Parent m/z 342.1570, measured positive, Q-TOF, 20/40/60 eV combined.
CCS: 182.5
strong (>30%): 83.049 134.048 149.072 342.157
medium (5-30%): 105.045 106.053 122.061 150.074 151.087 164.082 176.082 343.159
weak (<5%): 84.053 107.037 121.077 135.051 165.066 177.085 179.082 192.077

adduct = [M+H]+
neutral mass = 341.1488
precursor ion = C17H20N5O3+
fragments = 176.082 C9H10N3O+; 151.087 C8H11N2O+; 149.072 C8H9N2O+; 105.045 C6H5N2+; 83.049 C5H7O+
formula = C17H19N5O3
rdbe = 11
groups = methoxy, pyridine, pyrazole
smiles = COc1cc(-c2noc(C3OCCC3Cn3cccn3)n2)cnc1C
